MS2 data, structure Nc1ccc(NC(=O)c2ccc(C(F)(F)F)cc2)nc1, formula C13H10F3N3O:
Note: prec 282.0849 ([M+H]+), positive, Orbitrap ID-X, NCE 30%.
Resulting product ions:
93.045, 3; 111.055, 97; 173.021, 33; 264.075, 100; 282.085, 20
